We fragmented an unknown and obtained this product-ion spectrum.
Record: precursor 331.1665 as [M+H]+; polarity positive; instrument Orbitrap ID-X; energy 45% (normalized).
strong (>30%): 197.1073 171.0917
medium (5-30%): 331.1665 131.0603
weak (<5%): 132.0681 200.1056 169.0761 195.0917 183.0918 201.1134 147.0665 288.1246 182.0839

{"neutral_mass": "330.1593", "precursor_ion": "C19H19N6+", "fragments": "197.1073 C13H13N2+, 171.0917 C11H11N2+, 131.0603 C8H7N2+", "formula": "C19H18N6", "rdbe": "14", "groups": "aniline nitrogen, pyridine, piperidine, pyrazole", "smiles": "c1cnc2nc(C3CCN(c4nccn5nccc45)CC3)ccc2c1"}
